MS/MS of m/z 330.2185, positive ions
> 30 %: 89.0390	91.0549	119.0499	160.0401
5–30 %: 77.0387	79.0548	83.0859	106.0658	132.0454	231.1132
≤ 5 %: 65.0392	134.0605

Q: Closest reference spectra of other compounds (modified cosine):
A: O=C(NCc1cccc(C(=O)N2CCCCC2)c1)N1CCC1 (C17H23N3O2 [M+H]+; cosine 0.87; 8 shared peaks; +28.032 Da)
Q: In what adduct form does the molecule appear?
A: [M+H]+
Q: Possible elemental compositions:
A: C14H30F3N3S (-0.1 ppm), C19H27N3O2 (+2.7 ppm), C16H31ClF3N (+4.6 ppm); 19 CHNOPSFCl formulas within 10 ppm
Q: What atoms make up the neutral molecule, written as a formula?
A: C19H27N3O2
Q: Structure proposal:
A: O=C(NCc1cccc(C(=O)N2CCCC2)c1)NC1CCCCC1
Q: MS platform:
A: Bruker timsTOF Pro 2
Q: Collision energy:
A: 60 eV
Q: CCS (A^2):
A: 185.8
